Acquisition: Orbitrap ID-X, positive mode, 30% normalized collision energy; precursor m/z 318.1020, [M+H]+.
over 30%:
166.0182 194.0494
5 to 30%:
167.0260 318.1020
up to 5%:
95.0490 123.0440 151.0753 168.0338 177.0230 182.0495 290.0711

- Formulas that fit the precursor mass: C14H15N5O2S (+0.2 ppm), C12H17FN3O4P (+2.1 ppm), C12H20N3O3PS (-5.0 ppm); 28 CHNOPSFCl formulas within 5 ppm
- Which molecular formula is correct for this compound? C14H15N5O2S
- State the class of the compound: Organoheterocyclic compounds / Imidazopyrimidines
- Proper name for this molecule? 8-{[2-(2-methoxyphenoxy)ethyl]thio}-9H-purin-6-amine
- Which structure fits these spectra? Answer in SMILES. COc1ccccc1OCCSc1nc2ncnc(N)c2[nH]1
